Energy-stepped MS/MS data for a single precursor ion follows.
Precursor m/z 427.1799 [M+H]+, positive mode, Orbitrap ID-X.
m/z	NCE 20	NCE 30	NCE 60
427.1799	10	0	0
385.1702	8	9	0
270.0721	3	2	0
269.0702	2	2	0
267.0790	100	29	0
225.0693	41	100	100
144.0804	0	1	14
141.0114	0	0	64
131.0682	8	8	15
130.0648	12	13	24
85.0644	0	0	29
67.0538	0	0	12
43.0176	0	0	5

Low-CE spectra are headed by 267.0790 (C12H15N2O3S+); high-CE spectra are headed by 225.0693 (C10H13N2O2S+).
Annotated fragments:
267.0790 C12H15N2O3S+, 225.0693 C10H13N2O2S+, 144.0804 C10H10N+, 141.0114 C5H5N2OS+, 130.0648 C9H8N+, 85.0644 C5H9O+, 67.0538 C5H7+
From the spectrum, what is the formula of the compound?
C22H26N4O3S
Any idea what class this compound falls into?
Indoles and derivatives / Indoles
Can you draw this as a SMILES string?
O1CCCC1CN(C(C)=O)c1nc(C)c(C(=O)NCCc2c[nH]c3ccccc23)s1
